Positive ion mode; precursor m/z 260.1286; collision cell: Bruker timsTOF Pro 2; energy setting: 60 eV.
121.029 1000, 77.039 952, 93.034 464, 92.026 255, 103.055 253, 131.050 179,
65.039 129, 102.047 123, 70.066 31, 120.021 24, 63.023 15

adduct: [M+H]+
candidate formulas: C6H19FN5O3P (+1.4 ppm), C15H17NO3 (+1.9 ppm), C13H19F2NS (+2.7 ppm); 13 CHNOPSFCl formulas within 10 ppm
formula: C15H17NO3
smiles: C#CCOc1ccc(C(=O)N2CCCC2CO)cc1
name: [(2R)-1-[4-(prop-2-yn-1-yloxy)benzoyl]pyrrolidin-2-yl]methanol
